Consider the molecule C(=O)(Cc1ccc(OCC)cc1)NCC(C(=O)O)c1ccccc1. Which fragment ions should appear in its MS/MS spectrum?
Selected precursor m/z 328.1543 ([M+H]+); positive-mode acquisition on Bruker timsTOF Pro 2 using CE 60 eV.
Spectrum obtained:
77.039 | 177
79.055 | 43
91.055 | 67
103.055 | 212
107.050 | 999
120.081 | 115
